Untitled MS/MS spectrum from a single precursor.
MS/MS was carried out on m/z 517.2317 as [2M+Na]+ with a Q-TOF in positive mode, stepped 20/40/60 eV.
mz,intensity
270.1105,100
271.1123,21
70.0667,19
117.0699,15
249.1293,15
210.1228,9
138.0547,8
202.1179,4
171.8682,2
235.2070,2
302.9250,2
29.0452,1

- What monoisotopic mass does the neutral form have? 247.1208
- formula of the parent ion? C28H34N2NaO6+
- Exercise: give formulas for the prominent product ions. 270.1105 C14H17NNaO3+; 138.0547 C7H8NO2+; 117.0699 C9H9+; 70.0667 C4H8N+
- Which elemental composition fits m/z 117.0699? C9H9+
- Formula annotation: C14H17NO3
- how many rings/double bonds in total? 7
- Which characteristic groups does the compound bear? carboxylic acid, amide, benzene ring
- Give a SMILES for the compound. Cc1ccc(CC(=O)NC2(C(=O)O)CCC2)cc1
